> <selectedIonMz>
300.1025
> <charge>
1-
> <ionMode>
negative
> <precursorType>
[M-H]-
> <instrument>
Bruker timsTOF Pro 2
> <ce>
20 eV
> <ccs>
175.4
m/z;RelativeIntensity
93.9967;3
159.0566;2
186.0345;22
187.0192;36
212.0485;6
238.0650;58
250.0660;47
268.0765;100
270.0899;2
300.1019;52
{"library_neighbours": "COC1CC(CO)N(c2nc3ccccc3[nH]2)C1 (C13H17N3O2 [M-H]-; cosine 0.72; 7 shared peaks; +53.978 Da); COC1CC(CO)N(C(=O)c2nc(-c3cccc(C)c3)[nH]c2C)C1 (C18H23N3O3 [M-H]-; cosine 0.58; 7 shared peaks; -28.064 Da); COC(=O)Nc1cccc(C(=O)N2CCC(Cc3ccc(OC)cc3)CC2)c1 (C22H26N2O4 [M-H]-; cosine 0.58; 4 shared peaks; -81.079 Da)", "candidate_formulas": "C12H19N3O4S (+0.5 ppm), C12H16F5NO2 (-1.1 ppm), C9H17F2N3O6 (+4.1 ppm); 42 CHNOPSFCl formulas within 10 ppm", "formula": "C12H19N3O4S", "smiles": "CNS(=O)(=O)c1ccc(N2CC(OC)CC2CO)nc1"}
